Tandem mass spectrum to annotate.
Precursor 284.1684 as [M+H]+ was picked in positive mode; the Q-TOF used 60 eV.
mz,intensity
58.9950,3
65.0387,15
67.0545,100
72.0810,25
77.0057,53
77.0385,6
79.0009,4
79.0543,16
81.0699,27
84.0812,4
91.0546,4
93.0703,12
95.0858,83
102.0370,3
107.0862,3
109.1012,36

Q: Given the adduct [M+H]+, what is the neutral mass? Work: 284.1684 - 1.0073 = 283.1611 Da.
Accurate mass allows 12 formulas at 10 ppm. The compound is C15H25NO2S (+1.8 ppm, 4 rings plus double bonds).
Assign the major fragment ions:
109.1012 C8H13+, loss of C7H13NO2S
95.0858 C7H11+, loss of C8H15NO2S
81.0699 C6H9+, loss of C9H17NO2S
77.0057 C2H5OS+, loss of C13H21NO
67.0545 C5H7+, loss of C10H19NO2S
Explained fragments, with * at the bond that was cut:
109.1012 *CC1CC2CCC1C2
95.0858 *C1CC2CCC1C2
81.0699 *CC1CCC(*)C1
77.0057 *CCS(*)=O
It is 4-(2-{bicyclo[2.2.1]heptan-2-yl}acetyl)-2,2-dimethyl-1lambda4-thiomorpholin-1-one, C15H25NO2S; SMILES string CC1(C)CN(C(=O)CC2CC3CCC2C3)CCS1=O.
